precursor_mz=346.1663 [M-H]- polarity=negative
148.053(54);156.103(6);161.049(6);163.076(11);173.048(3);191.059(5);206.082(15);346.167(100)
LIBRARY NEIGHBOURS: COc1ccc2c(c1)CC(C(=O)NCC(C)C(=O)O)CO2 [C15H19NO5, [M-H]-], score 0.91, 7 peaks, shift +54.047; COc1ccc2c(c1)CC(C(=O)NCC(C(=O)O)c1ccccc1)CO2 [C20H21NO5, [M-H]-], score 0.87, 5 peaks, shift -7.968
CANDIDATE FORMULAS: C10H27FN5O5P (+0.6 ppm), C19H25NO5 (+0.9 ppm), C12H28ClF2N5S (+4.0 ppm), C9H26FN7O4S (-4.4 ppm); 42 CHNOPSFCl formulas within 10 ppm
FORMULA: C19H25NO5
FRAGMENTS: 206.082 C11H12NO3-, 191.059 C10H9NO3-, 163.076 C10H11O2-, 161.049 C9H7NO2-, 156.103 C8H14NO2-, 148.053 C9H8O2-
SMILES: COc1ccc2c(c1)CC(C(=O)NCC1(C(=O)O)CCCCC1)CO2
NAME: 1-{[(6-methoxy-3,4-dihydro-2H-1-benzopyran-3-yl)formamido]methyl}cyclohexane-1-carboxylic acid
INSTRUMENT: Bruker timsTOF Pro 2
COLLISION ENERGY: stepped 20/40/60 eV
CCS: 195.7
